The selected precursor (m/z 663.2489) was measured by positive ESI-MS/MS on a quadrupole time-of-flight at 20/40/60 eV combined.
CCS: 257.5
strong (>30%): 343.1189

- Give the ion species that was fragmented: [2M+Na]+
- What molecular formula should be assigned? C17H21ClN2O2
